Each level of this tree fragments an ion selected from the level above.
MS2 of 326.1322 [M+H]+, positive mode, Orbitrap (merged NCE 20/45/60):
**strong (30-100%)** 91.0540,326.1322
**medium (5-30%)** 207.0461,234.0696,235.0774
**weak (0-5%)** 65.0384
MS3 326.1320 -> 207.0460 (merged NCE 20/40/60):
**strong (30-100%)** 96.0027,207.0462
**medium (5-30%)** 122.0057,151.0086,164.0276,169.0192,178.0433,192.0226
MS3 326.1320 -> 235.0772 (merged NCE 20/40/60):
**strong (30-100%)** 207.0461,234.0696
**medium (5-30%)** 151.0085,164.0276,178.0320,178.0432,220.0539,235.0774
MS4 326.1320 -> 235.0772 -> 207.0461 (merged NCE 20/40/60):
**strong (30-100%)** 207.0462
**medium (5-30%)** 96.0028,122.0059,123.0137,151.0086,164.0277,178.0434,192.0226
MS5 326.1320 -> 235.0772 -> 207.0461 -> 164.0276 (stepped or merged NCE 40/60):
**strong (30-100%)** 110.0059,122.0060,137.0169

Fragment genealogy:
C18H20N3OS+ -(C9H11)-> C9H9N3OS+
C18H20N3OS+ -(C7H7)-> C11H13N3OS+ -(C2H4)-> C9H9N3OS+ -(C2H3O)-> C7H6N3S+
FORMULA: C18H19N3OS
SMILES: Cn1c(NCc2ccccc2)nc2sc3c(c2c1=O)CCCC3
